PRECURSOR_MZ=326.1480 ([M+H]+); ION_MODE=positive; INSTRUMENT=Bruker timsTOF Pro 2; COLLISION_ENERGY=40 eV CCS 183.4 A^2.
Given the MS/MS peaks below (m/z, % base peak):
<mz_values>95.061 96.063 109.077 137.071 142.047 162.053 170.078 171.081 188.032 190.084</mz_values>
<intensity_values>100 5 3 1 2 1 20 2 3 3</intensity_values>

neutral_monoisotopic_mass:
325.1402
Formula:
C16H18F3N3O
Write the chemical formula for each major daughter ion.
170.078 C9H10F2N+; 95.061 C5H7N2+
Write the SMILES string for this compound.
CCN(C(=O)CCc1cnn(C)c1)c1ccc(C(F)(F)F)cc1
